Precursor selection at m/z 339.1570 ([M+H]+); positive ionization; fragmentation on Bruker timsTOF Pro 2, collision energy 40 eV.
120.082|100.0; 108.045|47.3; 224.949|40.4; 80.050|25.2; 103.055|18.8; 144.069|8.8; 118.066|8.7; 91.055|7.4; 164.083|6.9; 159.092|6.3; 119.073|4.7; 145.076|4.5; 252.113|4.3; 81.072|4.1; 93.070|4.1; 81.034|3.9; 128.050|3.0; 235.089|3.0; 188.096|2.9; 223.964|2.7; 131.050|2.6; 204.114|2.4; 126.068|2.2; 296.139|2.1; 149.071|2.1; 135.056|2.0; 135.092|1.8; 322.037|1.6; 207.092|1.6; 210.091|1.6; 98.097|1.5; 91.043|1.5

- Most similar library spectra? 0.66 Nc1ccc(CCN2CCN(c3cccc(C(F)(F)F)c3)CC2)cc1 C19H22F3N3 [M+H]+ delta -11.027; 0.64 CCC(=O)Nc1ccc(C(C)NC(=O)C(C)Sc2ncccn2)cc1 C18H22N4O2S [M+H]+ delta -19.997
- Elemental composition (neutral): C17H18N6O2
- Identify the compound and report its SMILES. Cc1nnnn1C(Cc1ccccc1)C(=O)NCc1cccc(=O)[nH]1
